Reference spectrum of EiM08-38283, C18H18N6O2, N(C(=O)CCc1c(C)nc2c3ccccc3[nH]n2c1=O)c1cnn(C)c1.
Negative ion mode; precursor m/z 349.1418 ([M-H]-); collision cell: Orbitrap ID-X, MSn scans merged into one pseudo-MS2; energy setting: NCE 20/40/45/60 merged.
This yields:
"mz","Height","assignment"
"41.0028","16","C2HO-"
"102.0346","4",""
"115.0298","6",""
"118.0295","25",""
"132.0561","3","C7H6N3-"
"138.0662","3","C6H8N3O-"
"142.0405","5",""
"156.0561","8","C9H6N3-"
"156.0812","6",""
"158.0353","3",""
"170.0604","30",""
"182.0716","5","C11H8N3-"
"183.0794","4","C11H9N3-"
"184.0872","14","C11H10N3-"
"196.0506","3","C11H6N3O-"
"198.0663","100","C11H8N3O-"
"210.0663","29","C12H8N3O-"
"211.0740","73",""
"252.0765","32","C14H10N3O2-"
"349.1402","90","C18H17N6O2-"
